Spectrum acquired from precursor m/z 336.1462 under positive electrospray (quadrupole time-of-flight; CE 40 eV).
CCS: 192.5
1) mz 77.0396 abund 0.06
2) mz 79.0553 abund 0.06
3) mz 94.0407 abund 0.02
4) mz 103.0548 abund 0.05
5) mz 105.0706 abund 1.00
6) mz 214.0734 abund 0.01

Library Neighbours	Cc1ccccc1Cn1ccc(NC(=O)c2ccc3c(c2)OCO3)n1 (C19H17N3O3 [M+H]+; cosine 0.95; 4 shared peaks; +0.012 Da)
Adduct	[M+H]+
Candidate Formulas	C12H23Cl2N7 (-0.8 ppm), C18H17N5O2 (+2.1 ppm), C13H23FN3O4P (-6.3 ppm), C9H20F3N5O5 (-8.1 ppm), C11H22N5O5P (+9.2 ppm); 50 CHNOPSFCl formulas within 10 ppm
Formula	C18H17N5O2
Name	3-amino-N-{1-[(4-methylphenyl)methyl]-2-oxo-1,2-dihydropyridin-3-yl}pyrazine-2-carboxamide
Smiles	c1(C(=O)Nc2cccn(Cc3ccc(C)cc3)c2=O)nccnc1N
